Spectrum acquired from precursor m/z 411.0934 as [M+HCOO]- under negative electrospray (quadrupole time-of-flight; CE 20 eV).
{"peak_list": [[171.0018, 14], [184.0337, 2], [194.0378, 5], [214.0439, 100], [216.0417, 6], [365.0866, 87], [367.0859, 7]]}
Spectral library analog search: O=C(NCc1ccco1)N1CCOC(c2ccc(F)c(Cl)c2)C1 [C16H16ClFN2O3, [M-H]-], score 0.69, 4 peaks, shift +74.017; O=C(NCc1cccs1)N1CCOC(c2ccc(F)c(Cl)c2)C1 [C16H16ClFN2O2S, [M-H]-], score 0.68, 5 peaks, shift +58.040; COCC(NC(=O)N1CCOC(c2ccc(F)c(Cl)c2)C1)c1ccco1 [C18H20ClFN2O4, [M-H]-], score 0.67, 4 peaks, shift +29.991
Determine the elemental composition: C18H17ClF2N2O2
Top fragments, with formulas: 365.0866 C18H16ClF2N2O2-; 214.0439 C10H10ClFNO-; 171.0018 C8H5ClFO-
Which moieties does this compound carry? urea; benzene ring; morpholine; aryl fluoride; aryl chloride
Structure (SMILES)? c1cc(F)ccc1CNC(=O)N1CCOC(c2ccc(F)c(Cl)c2)C1
